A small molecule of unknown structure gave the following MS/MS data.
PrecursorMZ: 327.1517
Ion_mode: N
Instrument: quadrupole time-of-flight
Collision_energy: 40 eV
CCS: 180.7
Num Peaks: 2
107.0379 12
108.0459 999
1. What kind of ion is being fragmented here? [M-H]-
2. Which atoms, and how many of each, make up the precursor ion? C19H20FN2O2-
3. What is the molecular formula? C19H21FN2O2
4. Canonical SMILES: Cc1cc(O)nc(C(=O)N2CCCC2(C)Cc2cccc(F)c2)c1
